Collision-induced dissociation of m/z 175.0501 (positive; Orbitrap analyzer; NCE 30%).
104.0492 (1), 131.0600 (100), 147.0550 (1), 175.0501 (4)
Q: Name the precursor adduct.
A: [M+H]+
Q: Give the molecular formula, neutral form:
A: C9H6N2O2
Q: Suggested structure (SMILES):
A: O=C(O)c1ccc2ccncc2n1
Q: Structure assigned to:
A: 1,7-NAPHTHYRIDINE-2-CARBOXYLIC ACID
